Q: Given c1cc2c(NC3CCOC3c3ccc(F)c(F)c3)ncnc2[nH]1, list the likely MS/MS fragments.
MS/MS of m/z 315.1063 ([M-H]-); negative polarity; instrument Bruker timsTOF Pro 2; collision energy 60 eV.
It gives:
- BIG PEAKS, over 30%: 91.0293, 106.0405, 113.0206 [C6H3F2-], 130.0523, 131.0350 [C6H3N4-], 132.0444, 133.0521 [C6H5N4-]
- MID-SIZE PEAKS, 5 to 30%: 109.0092, 137.0083, 143.0373
CCS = 193.5
